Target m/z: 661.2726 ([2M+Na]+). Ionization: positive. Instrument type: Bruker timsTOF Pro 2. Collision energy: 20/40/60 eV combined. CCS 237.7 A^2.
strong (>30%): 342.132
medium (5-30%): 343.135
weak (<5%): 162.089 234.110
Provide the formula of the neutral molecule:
C17H21NO5
Key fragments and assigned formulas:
342.132 C17H21NNaO5+
SMILES:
O=C(O)CCC1CCCCN1C(=O)C1COc2ccccc2O1
What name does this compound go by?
3-[1-(2,3-dihydro-1,4-benzodioxine-2-carbonyl)piperidin-2-yl]propanoic acid
